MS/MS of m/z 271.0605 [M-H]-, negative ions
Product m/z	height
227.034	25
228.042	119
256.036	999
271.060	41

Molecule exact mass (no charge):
272.0685
Suggest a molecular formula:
C15H12O5
Note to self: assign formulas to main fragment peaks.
256.036 C14H8O5-; 228.042 C13H8O4-
What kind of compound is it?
Benzopyrans / 1-benzopyrans
NP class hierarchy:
Polyketides; Xanthones
Proper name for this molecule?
Griseoxanthone C
Top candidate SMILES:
COc1cc(O)c2c(=O)c3c(C)cc(O)cc3oc2c1
Instrument:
Orbitrap ID-X
Which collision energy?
NCE 45
